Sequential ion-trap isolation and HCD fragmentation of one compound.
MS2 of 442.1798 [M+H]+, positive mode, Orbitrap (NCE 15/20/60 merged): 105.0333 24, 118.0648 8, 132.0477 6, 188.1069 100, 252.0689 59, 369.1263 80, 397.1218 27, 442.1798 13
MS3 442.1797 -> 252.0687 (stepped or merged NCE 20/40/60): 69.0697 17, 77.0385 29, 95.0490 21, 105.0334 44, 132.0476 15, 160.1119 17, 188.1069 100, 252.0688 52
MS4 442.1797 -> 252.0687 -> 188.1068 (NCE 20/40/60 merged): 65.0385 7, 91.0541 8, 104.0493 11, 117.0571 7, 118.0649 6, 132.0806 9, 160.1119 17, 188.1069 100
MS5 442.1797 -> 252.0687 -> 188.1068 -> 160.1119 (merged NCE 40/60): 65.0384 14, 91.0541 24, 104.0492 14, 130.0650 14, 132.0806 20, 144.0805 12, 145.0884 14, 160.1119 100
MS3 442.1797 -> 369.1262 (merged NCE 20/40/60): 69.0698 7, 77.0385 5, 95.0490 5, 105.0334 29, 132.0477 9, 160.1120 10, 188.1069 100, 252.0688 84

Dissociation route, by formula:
C23H28N3O4S+ -(C11H14N2O)-> C12H14NO3S+
C23H28N3O4S+ -(C3H7NO)-> C20H21N2O3S+
FORMULA: C23H27N3O4S
SMILES: CCNC(=O)C1Cc2ccccc2N1C(=O)c1ccc(S(=O)(=O)N2CCCCC2)cc1
